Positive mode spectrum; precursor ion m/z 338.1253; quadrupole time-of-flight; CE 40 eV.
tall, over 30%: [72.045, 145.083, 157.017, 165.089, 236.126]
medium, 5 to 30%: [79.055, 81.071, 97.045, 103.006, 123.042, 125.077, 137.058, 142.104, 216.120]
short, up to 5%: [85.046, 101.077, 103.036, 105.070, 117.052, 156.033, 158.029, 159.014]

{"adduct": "[M+H]+", "formula": "C14H19ClF3N3O", "smiles": "O=C(CCn1cc(Cl)cn1)NC1CCCCC1CC(F)(F)F", "name": "3-(4-chloro-1H-pyrazol-1-yl)-N-[(1S,2S)-2-(2,2,2-trifluoroethyl)cyclohexyl]propanamide"}
